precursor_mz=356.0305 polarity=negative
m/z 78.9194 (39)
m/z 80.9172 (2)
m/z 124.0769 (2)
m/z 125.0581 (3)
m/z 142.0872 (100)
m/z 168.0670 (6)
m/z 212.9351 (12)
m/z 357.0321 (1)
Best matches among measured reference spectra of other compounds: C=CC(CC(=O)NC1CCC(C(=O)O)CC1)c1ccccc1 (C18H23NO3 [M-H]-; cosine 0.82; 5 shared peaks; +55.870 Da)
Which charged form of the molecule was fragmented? [M-H]-
Neutral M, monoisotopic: 357.0376
Top-ranked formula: C15H17BrFNO3
Assign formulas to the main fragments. 212.9351 C8H3BrFO-; 168.0670 C8H10NO3-; 142.0872 C7H12NO2-; 78.9194 Br-
Count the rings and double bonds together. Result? 7
Structural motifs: carboxylic acid, amide, benzene ring, aryl fluoride, aryl bromide
SMILES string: C(=O)(Cc1ccc(F)c(Br)c1)NC1CCC(C(=O)O)CC1
Instrument: Bruker timsTOF Pro 2
CE: 40 eV
Collision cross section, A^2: 172.9
